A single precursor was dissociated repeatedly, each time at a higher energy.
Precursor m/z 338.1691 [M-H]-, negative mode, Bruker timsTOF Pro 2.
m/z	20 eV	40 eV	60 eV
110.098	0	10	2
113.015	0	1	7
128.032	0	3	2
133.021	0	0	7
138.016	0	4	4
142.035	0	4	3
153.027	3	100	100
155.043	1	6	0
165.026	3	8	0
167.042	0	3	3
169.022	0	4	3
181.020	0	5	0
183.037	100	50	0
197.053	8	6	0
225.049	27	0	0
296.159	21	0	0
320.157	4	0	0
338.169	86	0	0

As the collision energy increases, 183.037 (C8H5F2N2O-) gives way to 153.027 (C7H3F2N2-) as the dominant ion.
Q: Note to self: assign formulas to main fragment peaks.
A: 296.159 C15H20F2N3O-; 225.049 C10H7F2N2O2-; 183.037 C8H5F2N2O-; 153.027 C7H3F2N2-
Q: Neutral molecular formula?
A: C17H23F2N3O2
Q: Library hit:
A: N-(2-{[2-(2,6-dimethylpiperidin-1-yl)-2-oxoethyl]amino}-4,5-difluorophenyl)acetamide
Q: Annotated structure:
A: c1(F)cc(NCC(=O)N2C(C)CCCC2C)c(NC(C)=O)cc1F
